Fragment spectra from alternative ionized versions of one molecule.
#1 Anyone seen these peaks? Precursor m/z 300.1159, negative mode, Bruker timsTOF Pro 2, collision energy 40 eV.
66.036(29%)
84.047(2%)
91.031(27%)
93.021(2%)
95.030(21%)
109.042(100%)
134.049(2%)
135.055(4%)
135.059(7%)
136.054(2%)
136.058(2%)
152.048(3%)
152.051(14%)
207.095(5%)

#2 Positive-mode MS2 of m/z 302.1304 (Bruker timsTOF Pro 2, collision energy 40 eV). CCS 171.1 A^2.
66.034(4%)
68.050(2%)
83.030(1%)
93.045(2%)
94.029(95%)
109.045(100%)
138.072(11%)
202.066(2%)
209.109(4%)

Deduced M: 301.1232 from 300.1159 as [M-H]-, 301.1231 from 302.1304 as [M+H]+.
Which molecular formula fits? C16H16FN3O2. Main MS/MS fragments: from the [M-H]- precursor, 207.095 C11H12FN2O-; 152.051 C8H7FNO-; 135.055 C7H7N2O-; 95.030 C6H4F-; 91.031 C5H3N2-. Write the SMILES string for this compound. C(c1ccc(F)cc1)N1CCC(NC(=O)c2ccc[nH]2)C1=O.
